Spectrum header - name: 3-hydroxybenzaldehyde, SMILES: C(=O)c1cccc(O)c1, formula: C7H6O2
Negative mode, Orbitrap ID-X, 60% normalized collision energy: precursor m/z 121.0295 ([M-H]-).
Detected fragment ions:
41.0029;11
65.0392;48 C5H5-
91.0185;5 C6H3O-
92.0263;41 C6H4O-
93.0342;100 C6H5O-
95.0134;7
108.0213;9
121.0291;18 C7H5O2-
